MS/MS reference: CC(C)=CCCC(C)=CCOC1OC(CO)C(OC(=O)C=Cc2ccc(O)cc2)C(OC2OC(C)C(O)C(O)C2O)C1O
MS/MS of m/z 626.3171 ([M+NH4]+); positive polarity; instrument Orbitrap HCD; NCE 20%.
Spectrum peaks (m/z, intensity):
BEGIN PEAKS
{71.0489, 35}
{81.0696, 103}
{85.0281, 103}
{129.0543, 121}
{137.1323, 93}
{147.0439, 999}
{165.0546, 56}
{293.1023, 73}
{309.0975, 591}
END PEAKS
